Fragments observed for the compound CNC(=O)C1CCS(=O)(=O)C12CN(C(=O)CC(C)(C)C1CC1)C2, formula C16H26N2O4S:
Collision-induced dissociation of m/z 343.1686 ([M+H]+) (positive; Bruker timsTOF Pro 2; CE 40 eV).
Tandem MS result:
m/z 83.086 -> 13 (C6H11+), 94.066 -> 7 (C6H8N+), 108.045 -> 7 (C6H6NO+), 108.082 -> 10 (C7H10N+), 109.029 -> 7, 109.053 -> 9 (C6H7NO+), 122.061 -> 100 (C7H8NO+), 124.076 -> 7 (C7H10NO+), 125.097 -> 6 (C8H13O+), 135.069 -> 7 (C8H9NO+), 136.076 -> 27 (C8H10NO+), 137.083 -> 45 (C8H11NO+), 140.071 -> 4, 142.123 -> 16 (C8H16NO+), 152.071 -> 4 (C8H10NO2+), 153.103 -> 9 (C8H13N2O+), 154.110 -> 6 (C8H14N2O+), 166.033 -> 5 (C8H8NOS+), 202.054 -> 5 (C8H12NO3S+), 219.080 -> 4
